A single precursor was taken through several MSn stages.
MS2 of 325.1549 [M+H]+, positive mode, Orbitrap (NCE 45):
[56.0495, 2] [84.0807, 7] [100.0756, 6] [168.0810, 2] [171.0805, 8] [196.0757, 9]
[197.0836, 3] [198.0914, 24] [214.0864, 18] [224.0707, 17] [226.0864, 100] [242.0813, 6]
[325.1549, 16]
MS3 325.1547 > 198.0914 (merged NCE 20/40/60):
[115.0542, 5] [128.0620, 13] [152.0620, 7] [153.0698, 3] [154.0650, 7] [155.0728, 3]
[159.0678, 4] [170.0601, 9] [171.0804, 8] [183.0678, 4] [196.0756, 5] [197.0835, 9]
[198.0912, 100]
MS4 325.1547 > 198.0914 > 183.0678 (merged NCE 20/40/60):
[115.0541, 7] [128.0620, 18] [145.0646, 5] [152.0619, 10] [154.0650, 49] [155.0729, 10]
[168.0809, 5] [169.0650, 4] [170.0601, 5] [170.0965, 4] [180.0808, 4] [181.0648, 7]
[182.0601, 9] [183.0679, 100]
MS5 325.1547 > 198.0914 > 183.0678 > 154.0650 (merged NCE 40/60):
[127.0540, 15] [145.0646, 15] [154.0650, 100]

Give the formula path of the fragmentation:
C19H21N2O3+ -(C6H9NO2)-> C13H12NO+ -(CH3)-> C12H9NO+ -(CHO)-> C11H8N+
FORMULA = C19H20N2O3
SMILES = O=C(c1cncc(-c2ccc3c(c2)CCO3)c1)N1CCCC1CO
